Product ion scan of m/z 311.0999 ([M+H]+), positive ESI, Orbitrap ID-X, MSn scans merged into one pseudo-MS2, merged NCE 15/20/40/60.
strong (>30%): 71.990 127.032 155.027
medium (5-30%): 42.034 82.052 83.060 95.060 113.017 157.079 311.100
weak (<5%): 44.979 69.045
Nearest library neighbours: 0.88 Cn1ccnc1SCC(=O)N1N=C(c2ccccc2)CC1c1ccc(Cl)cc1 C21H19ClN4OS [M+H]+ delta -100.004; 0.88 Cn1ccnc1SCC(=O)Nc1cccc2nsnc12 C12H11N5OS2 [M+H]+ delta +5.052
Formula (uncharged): C13H18N4OS2
Identify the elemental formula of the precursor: C13H19N4OS2+
Which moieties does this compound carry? amide; thioether; imidazole; thiazole
Predicted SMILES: Cn1ccnc1SCC(=O)Nc1nc(C(C)(C)C)cs1
